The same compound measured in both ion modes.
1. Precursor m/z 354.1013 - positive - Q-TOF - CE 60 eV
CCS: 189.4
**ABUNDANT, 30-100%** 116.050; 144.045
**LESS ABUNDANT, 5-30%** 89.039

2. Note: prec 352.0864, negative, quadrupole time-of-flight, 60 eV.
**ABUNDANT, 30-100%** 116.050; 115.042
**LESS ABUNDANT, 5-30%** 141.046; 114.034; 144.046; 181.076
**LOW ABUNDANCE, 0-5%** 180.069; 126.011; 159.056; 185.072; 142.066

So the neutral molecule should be 353.0940 from 354.1013 as [M+H]+, 353.0937 from 352.0864 as [M-H]-.
1. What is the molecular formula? C19H16ClN3O2
2. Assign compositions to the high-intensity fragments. from the [M+H]+ precursor, 144.045 C9H6NO+, 116.050 C8H6N+, 89.039 C7H5+
3. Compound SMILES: N(C(=O)c1ccc2cc[nH]c2c1)C1CCN(c2cccc(Cl)c2)C1=O
